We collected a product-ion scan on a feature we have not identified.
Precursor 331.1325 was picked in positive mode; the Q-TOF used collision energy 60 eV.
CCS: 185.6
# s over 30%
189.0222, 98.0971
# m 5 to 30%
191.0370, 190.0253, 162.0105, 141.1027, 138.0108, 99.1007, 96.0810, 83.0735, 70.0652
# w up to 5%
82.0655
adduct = [M+H]+
neutral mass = 330.1247
precursor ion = C17H20ClN4O+
fragments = 189.0222 C10H6ClN2+; 98.0971 C6H12N+; 96.0810 C6H10N+
formula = C17H19ClN4O
rdbe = 10
groups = amide; tertiary amine; benzene ring; piperidine; pyrimidine; aryl chloride
name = 2-(4-chlorophenyl)-N-(1-methylpiperidin-4-yl)pyrimidine-4-carboxamide
smiles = c1cc(Cl)ccc1-c1nccc(C(=O)NC2CCN(C)CC2)n1
